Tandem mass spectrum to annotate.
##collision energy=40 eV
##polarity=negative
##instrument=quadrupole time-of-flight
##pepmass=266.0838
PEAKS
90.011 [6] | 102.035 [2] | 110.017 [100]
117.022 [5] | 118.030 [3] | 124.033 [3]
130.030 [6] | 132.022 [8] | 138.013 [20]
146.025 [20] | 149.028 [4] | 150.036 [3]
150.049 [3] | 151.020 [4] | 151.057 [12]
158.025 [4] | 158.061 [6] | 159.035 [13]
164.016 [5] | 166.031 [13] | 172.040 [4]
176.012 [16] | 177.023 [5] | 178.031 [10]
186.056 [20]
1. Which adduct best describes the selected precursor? [M-H]-
2. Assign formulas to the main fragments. 186.056 C11H8NO2-, 178.031 C9H5FNO2-, 166.031 C8H5FNO2-, 158.061 C10H8NO-, 146.025 C8H4NO2-, 138.013 C7H3FO2-, 110.017 C6H3FO-, 90.011 C6H2O-
3. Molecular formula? C13H14FNO4
4. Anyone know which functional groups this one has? ester, amide, phenol, methoxy, benzene ring, aryl fluoride
5. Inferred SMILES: COC(=O)CN(C(=O)c1ccc(O)cc1F)C1CC1
